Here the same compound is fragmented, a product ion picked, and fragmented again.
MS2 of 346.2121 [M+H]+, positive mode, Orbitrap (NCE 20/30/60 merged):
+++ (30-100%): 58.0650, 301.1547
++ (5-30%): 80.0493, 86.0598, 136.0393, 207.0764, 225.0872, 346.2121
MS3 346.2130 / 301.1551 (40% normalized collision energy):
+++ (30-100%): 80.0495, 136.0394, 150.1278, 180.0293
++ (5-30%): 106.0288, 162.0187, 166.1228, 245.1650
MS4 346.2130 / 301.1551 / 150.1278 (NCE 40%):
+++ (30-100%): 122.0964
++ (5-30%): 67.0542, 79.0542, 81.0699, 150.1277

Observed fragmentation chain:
C19H28N3O3+, minus C2H7N gives C17H21N2O3+, minus C7H5NO3 gives C10H16N+
Q: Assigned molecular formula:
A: C19H27N3O3
Q: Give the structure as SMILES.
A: CN(C)C(=O)Cn1cccc(C(=O)N2CCCC(C3CCC3)C2)c1=O
